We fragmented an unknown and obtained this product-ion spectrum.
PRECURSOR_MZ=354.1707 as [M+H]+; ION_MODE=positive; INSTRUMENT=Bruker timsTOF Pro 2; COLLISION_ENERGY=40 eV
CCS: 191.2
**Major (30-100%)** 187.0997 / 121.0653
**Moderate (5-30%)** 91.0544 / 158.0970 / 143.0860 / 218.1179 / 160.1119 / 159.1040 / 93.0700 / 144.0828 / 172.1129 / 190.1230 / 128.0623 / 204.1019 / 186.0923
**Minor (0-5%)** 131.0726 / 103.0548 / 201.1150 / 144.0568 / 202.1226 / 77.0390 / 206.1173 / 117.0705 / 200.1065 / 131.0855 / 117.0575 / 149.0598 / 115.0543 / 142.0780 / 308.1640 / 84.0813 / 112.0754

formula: C21H23NO4
smiles: c1cc(OCC(=O)N2CCC(C(=O)O)(c3ccccc3)CC2)ccc1C
name: 1-[2-(4-methylphenoxy)acetyl]-4-phenylpiperidine-4-carboxylic acid
